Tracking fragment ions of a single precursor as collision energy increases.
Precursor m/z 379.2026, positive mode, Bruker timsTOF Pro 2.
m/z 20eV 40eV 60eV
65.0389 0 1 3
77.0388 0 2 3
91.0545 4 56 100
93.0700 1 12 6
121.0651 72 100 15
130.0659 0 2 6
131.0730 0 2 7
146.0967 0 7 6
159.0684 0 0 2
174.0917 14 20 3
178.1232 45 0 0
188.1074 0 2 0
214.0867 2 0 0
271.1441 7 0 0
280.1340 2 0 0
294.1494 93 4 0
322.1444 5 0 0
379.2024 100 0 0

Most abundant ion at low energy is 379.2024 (C23H27N2O3+); at high energy it is 91.0545 (C7H7+).
{"adduct": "[M+H]+", "formula": "C23H26N2O3", "smiles": "CCOc1cccc2[nH]cc(CC(=O)N(Cc3ccccc3OC)C3CC3)c12"}
